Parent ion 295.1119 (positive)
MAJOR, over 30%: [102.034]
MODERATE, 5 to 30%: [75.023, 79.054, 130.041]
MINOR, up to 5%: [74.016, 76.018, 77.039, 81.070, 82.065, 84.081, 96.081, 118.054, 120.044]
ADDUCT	[M+H]+
FORMULA	C14H18N2O3S
FRAGMENTS	102.034 C7H4N+, 81.070 C6H9+, 79.054 C6H7+, 77.039 C6H5+, 75.023 C6H3+
DIAGNOSTIC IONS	77.039 = phenyl
GROUPS	nitrile, sulfonamide, benzene ring
SMILES	CN(CC1CCCCO1)S(=O)(=O)c1ccccc1C#N
INSTRUMENT	Bruker timsTOF Pro 2
COLLISION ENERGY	60 eV
CCS	158.5
